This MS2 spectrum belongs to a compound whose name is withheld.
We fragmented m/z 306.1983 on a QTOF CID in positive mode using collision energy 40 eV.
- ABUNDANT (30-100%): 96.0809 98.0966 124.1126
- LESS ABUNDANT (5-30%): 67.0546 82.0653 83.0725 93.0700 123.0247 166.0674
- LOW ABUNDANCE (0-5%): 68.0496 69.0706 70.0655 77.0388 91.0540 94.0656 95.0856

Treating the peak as [M+H]+ leaves a neutral of 306.1983 - 1.0073 = 305.1910 Da.
Of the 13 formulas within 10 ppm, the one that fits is C17H24FN3O (+2.2 ppm, RDBE 7).
The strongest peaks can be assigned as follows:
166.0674 C9H9FNO+, loss of C8H16N2
124.1126 C8H14N+, loss of C9H11FN2O
123.0247 C7H4FO+, loss of C10H21N3
98.0966 C6H12N+, loss of C11H13FN2O
96.0809 C6H10N+, loss of C11H15FN2O
93.0700 C7H9+, loss of C10H16FN3O
83.0725 C5H9N+, loss of C12H16FN2O
82.0653 C5H8N+, loss of C12H17FN2O
67.0546 C5H7+, loss of C12H18FN3O
Pieces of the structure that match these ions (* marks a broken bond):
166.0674 *CCNC(=O)c1ccccc1F
124.1126 *C1CC2CCC(C1)N2C
123.0247 *C(=O)c1ccccc1F
83.0725 *C1CCC(*)N1C
Top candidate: 2-fluoro-N-[2-({8-methyl-8-azabicyclo[3.2.1]octan-3-yl}amino)ethyl]benzamide, C17H24FN3O, SMILES CN1C2CCC1CC(NCCNC(=O)c1ccccc1F)C2
